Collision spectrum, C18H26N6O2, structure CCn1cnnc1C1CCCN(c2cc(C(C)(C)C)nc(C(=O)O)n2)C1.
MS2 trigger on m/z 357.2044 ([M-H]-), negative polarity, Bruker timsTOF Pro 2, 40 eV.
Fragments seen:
m/e: 122.072 150.104 151.099 285.184
RelativeIntensity: 0.08 0.06 0.14 1.00
annotation: [C6H8N3-] [C8H12N3-] [C7H11N4-] [C15H21N6-]
